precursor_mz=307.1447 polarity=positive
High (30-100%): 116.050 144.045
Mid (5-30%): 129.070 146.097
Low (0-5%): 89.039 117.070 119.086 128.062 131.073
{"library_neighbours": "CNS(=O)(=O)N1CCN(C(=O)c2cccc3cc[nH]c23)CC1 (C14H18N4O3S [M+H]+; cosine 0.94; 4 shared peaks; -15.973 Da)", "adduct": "[M+H]+", "formula": "C19H18N2O2", "fragments": "144.045 C9H6NO+; 129.070 C10H9+; 116.050 C8H6N+", "smiles": "O=C(c1cccc2cc[nH]c12)N1CCc2ccccc2C1CO", "name": "[2-(1H-indole-7-carbonyl)-1,2,3,4-tetrahydroisoquinolin-1-yl]methanol", "instrument": "Bruker timsTOF Pro 2", "collision_energy": "40 eV", "ccs": "171.8"}
